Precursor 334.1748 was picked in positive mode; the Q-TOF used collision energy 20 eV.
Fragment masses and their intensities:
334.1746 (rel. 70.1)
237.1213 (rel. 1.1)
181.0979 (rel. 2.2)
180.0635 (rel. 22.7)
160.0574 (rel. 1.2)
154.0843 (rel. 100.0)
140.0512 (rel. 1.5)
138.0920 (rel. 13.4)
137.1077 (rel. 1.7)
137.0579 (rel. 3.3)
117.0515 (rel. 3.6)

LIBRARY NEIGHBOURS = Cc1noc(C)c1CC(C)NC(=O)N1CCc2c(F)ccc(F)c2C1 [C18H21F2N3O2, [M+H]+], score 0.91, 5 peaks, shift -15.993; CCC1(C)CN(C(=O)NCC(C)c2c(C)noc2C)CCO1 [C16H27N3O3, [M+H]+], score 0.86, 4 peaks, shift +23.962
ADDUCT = [M+H]+
FORMULA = C15H22F3N3O2
FRAGMENTS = 180.0635 C7H9F3NO+; 154.0843 C6H11F3N+; 137.0579 C6H8F3+; 117.0515 C6H7F2+
GROUPS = urea; trifluoromethyl
SMILES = FC(F)(F)CC1(C)CN(C(=O)NCC(C)c2c(C)noc2C)C1
